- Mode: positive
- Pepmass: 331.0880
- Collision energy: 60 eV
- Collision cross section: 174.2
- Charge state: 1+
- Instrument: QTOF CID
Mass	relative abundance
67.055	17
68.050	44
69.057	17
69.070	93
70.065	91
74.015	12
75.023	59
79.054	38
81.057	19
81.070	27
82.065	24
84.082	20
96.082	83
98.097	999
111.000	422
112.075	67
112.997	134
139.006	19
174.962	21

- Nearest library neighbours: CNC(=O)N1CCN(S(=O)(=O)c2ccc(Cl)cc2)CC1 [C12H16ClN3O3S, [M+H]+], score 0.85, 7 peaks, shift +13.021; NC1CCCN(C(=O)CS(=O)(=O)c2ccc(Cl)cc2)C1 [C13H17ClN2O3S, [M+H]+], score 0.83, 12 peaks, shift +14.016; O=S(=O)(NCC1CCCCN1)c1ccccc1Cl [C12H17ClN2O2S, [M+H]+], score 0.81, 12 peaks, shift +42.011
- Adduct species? [M+H]+
- Candidate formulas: C14H19ClN2O3S (+0.7 ppm), C10H18ClF2N4O2P (-5.1 ppm), C11H23ClN2O3S2 (-9.5 ppm), C11H14F4N2O5 (-9.6 ppm); 82 CHNOPSFCl formulas within 10 ppm
- Formula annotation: C14H19ClN2O3S
- Identify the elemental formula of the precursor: C14H20ClN2O3S+
- Annotated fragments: 112.075 C6H10NO+; 111.000 C6H4Cl+; 98.097 C6H12N+; 96.082 C6H10N+; 75.023 C6H3+; 70.065 C4H8N+; 69.070 C5H9+; 68.050 C4H6N+
- Canonical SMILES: c1c(Cl)cccc1S(=O)(=O)NCC1CCN(C(C)=O)CC1
- Identify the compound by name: N-[(1-acetylpiperidin-4-yl)methyl]-3-chlorobenzene-1-sulfonamide
